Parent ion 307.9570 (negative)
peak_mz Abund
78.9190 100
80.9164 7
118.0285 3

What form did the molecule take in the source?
[M-H]-
Anyone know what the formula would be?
C12H8BrNO4
Which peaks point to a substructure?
78.9190 = bromide
What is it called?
4-(5-bromofuran-2-amido)benzoic acid
Annotation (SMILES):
o1c(Br)ccc1C(=O)Nc1ccc(C(=O)O)cc1
Instrument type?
Bruker timsTOF Pro 2
Energy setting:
60 eV
CCS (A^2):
159.4
